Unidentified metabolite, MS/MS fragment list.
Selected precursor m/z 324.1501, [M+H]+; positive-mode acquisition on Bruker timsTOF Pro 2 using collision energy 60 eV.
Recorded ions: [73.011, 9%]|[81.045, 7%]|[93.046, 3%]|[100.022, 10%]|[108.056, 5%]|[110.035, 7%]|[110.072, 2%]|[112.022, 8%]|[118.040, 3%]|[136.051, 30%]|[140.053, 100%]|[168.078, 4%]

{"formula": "C14H21N5O2S", "smiles": "COCCn1ccc(NC(=O)NC(C)(C)c2nc(C)cs2)n1", "name": "3-[1-(2-methoxyethyl)-1H-pyrazol-3-yl]-1-[2-(4-methyl-1,3-thiazol-2-yl)propan-2-yl]urea"}
